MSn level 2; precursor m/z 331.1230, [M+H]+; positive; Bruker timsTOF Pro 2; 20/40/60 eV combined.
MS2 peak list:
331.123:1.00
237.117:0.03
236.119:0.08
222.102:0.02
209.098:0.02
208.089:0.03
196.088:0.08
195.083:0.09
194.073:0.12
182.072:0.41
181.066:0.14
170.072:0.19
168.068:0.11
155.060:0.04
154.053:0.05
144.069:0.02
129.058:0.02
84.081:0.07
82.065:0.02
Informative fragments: 84.081 = tetrahydropyridinium (piperidine type). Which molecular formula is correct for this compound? C16H18N4O2S. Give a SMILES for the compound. CS(=O)(=O)NC1CCCN(c2c(C#N)cnc3ccccc23)C1.
